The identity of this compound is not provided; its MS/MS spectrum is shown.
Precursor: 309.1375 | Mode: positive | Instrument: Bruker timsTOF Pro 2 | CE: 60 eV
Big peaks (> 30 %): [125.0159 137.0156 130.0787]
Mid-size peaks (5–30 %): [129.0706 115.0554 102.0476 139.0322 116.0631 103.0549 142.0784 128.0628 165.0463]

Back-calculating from [M+H]+, 309.1375 - 1.0073 yields a neutral mass of 308.1302 Da.
Accurate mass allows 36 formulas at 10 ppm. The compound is C16H21ClN2O2 (+3.5 ppm, 7 rings plus double bonds).
Product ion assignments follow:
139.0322 C8H8Cl+, loss of C8H14N2O2
137.0156 C8H6Cl+, loss of C8H16N2O2
130.0787 C10H10+, loss of C6H12ClN2O2
129.0706 C10H9+, loss of C6H13ClN2O2
125.0159 C7H6Cl+, loss of C9H16N2O2; chlorobenzyl
115.0554 C9H7+, loss of C7H15ClN2O2
102.0476 C8H6+, loss of C8H16ClN2O2
The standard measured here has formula C16H21ClN2O2 and structure NC1CCN(C(=O)C2(c3ccc(Cl)cc3)CCOCC2)C1.
